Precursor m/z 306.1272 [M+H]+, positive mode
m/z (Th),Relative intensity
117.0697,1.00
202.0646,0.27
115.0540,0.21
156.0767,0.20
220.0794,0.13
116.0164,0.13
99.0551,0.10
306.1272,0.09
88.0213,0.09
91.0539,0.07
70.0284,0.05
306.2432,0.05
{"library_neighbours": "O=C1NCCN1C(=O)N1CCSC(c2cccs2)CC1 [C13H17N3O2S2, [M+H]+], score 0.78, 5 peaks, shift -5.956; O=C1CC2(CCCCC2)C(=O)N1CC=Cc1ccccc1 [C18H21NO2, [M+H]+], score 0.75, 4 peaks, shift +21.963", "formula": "C15H19N3O2S", "diagnostic_ions": "91.0539 = benzyl/tropylium", "smiles": "N1(C(=O)N2CCNC2=O)CCSC(c2ccccc2)CC1", "instrument": "Orbitrap ID-X", "collision_energy": "merged NCE 15/20/60"}
